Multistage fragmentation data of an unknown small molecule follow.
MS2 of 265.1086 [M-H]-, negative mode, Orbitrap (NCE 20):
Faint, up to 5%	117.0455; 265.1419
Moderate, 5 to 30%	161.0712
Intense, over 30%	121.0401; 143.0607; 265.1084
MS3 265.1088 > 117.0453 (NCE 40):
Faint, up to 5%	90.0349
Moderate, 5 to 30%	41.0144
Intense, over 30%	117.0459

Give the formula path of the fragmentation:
C15H13N4O- -(C8H8N2O)-> C7H5N2-
1. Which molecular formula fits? C15H14N4O
2. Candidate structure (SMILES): CC(NC(=O)c1cccnc1)c1nc2ccccc2[nH]1
